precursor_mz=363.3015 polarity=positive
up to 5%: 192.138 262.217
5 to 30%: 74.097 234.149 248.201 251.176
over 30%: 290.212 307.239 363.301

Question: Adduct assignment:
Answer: [M+H]+
Question: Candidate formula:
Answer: C22H38N2O2
Question: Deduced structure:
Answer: CC(C)(C)NC(=O)CC12CC3CC(C1)CC(CC(=O)NC(C)(C)C)(C3)C2
Question: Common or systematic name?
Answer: N-tert-butyl-2-{3-[(tert-butylcarbamoyl)methyl]adamantan-1-yl}acetamide
Question: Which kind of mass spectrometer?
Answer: Bruker timsTOF Pro 2
Question: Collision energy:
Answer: 20 eV
Question: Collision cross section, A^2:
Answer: 194.4
